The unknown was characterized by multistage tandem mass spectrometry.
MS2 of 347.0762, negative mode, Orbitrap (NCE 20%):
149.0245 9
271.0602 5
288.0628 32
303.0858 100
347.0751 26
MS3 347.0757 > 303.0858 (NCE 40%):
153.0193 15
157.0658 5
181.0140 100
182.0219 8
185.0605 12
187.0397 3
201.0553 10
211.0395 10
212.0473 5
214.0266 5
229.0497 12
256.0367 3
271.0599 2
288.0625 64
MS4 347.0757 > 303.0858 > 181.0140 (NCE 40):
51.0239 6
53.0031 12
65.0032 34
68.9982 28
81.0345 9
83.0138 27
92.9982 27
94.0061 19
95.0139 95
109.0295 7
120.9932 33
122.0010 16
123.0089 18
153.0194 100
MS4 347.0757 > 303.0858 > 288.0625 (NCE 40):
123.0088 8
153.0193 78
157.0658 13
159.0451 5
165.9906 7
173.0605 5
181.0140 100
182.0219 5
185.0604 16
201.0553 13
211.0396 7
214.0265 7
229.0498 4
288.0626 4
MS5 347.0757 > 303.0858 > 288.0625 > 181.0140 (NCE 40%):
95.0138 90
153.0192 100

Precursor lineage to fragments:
C17H15O8- -(CO2)-> C16H15O6- -(C8H10O)-> C8H5O5-
C17H15O8- -(CO2)-> C16H15O6- -(CH3)-> C15H12O6- -(C7H7O)-> C8H5O5-
ADDUCT: [M-H]-
FORMULA: C17H16O8
SMILES: COC(=O)c1cc(OC)cc(O)c1Oc1cc(C)cc(O)c1C(=O)O
